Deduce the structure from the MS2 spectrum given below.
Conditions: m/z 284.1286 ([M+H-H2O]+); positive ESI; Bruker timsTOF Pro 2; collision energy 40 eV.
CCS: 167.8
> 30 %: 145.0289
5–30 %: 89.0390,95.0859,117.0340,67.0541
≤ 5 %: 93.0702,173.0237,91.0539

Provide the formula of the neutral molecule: C17H19NO4
Best-matching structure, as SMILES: O=C(NCC1CCCC(O)C1)c1cc2ccccc2c(=O)o1
